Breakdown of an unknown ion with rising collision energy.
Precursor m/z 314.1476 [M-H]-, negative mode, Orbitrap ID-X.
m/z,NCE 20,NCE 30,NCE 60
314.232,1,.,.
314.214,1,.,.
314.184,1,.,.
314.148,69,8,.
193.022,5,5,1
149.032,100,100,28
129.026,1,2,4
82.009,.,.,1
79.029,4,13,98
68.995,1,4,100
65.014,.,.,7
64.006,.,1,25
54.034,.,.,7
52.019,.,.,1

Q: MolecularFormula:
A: C15H20F3N3O
Q: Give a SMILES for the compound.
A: FC(F)(F)c1cc(C(=O)NC(C)C2CC3CCC2C3)n(C)n1
Q: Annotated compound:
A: N-(1-bicyclo[2.2.1]hept-2-ylethyl)-1-methyl-3-(trifluoromethyl)-1H-pyrazole-5-carboxamide
